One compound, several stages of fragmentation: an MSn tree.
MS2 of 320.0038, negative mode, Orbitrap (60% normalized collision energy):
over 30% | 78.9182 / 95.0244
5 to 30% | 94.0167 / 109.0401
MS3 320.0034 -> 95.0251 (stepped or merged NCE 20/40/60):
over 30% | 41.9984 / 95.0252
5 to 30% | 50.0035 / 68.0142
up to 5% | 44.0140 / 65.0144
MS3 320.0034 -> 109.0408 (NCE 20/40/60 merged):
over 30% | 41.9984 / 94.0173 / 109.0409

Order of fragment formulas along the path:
C13H11BrN3O2- -(C9H8BrNO)-> C4H3N2O-
C13H11BrN3O2- -(C8H6BrNO)-> C5H5N2O-
The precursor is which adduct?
[M-H]-
Provide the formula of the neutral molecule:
C13H12BrN3O2
Identify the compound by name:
N-[(3-BROMOPHENYL)METHYL]-2-METHOXYPYRIMIDINE-5-CARBOXAMIDE
Structure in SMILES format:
COc1ncc(C(=O)NCc2cccc(Br)c2)cn1
